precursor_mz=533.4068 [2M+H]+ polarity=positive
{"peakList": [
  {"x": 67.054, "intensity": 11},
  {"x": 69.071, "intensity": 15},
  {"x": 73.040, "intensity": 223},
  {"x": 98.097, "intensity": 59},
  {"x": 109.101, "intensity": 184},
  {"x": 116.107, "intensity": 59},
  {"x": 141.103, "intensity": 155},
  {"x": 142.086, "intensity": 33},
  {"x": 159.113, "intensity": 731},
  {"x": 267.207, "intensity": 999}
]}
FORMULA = C15H26N2O2
SMILES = C1(NC(=O)N2CC(C(C)(C)O)C2)CCCC2(CC2)C1
INSTRUMENT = Bruker timsTOF Pro 2
COLLISION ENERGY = 40 eV
CCS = 246.4
